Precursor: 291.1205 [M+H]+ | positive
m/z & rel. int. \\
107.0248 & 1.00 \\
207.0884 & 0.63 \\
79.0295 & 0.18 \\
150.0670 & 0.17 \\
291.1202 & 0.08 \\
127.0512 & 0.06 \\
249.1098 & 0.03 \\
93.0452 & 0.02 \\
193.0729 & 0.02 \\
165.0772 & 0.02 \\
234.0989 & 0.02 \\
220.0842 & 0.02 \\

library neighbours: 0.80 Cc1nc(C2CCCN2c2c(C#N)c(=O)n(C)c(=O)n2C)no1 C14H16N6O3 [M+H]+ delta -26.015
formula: C12H14N6O3
precursor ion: C12H15N6O3+
fragments: 207.0884 C9H11N4O2+; 150.0670 C7H8N3O+; 107.0248 C5H3N2O+; 79.0295 C4H3N2+
smiles: Cc1nc(CN(C)c2c(C#N)c(=O)n(C)c(=O)n2C)no1
instrument: Bruker timsTOF Pro 2
collision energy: 20/40/60 eV combined
ccs: 162.7
